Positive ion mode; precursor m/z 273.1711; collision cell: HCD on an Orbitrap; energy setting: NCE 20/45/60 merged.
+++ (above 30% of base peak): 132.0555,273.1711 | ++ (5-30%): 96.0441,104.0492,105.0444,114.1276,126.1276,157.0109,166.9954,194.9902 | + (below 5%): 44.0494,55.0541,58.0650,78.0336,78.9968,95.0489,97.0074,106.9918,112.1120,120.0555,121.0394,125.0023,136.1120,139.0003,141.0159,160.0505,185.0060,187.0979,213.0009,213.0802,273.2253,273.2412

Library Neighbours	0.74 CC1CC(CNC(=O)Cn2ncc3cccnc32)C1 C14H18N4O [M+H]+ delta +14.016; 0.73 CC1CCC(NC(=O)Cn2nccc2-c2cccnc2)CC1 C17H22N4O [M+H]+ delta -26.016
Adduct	[M+H]+
Neutral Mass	272.1637
Formula	C15H20N4O
Smiles	O=C(Cn1ncc2cccnc21)N1CCCCCCC1
